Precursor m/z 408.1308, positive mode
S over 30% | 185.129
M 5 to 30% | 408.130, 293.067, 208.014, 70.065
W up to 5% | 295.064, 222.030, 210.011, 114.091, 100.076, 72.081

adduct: [M+H]+
candidate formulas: C9H19F6N5O6 (-1.1 ppm), C17H21ClF3N3O3 (+2.9 ppm), C20H17F4N3O2 (-5.3 ppm), C10H18ClF4N9O2 (+6.7 ppm); 162 CHNOPSFCl formulas within 10 ppm
formula: C17H21ClF3N3O3
precursor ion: C17H22ClF3N3O3+
fragments: 293.067 C12H13ClF3N2O+, 185.129 C9H17N2O2+, 70.065 C4H8N+
rdbe: 7
smiles: CC(C(=O)Nc1ccc(Cl)c(C(F)(F)F)c1)N(C)CC(=O)N1CCOCC1
instrument: Bruker timsTOF Pro 2
collision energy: stepped 20/40/60 eV
ccs: 199.2
